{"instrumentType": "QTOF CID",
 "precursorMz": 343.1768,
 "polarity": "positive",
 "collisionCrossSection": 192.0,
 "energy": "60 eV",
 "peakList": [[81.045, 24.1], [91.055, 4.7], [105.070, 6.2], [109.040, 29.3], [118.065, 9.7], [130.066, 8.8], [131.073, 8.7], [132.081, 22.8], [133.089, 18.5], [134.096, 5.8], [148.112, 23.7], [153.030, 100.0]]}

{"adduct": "[M+H]+", "neutral_mass": "342.1692", "candidate_formulas": "C18H22N4O3 (+1.0 ppm), C12H23N8O2P (+4.0 ppm), C16H29F3S2 (+9.5 ppm); 49 CHNOPSFCl formulas within 10 ppm", "formula": "C18H22N4O3", "precursor_ion": "C18H23N4O3+", "fragments": "153.030 C6H5N2O3+; 109.040 C5H5N2O+; 81.045 C4H5N2+", "smiles": "Cc1ccc(N2CCN(C(=O)c3cc(C(=O)O)nn3C)CC2)c(C)c1"}
